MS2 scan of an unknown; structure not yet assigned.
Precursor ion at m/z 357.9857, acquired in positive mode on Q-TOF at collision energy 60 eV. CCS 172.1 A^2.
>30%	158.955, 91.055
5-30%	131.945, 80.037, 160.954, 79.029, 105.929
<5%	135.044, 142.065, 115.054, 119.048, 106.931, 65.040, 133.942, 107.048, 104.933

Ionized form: [M+H]+
What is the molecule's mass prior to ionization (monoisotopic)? 356.9783
Main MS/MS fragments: 158.955 C4H4BrN2+; 119.048 C8H7O+; 91.055 C7H7+; 80.037 C4H4N2+; 79.029 C4H3N2+
Which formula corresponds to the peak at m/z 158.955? C4H4BrN2+
Characteristic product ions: 91.055 = benzyl/tropylium
What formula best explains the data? C12H12BrN3O3S
Total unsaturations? 8
Structural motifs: sulfonamide; benzene ring; pyrazole; aryl bromide
Canonical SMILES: O=S(=O)(NCc1[nH]ncc1Br)c1cccc2c1OCC2
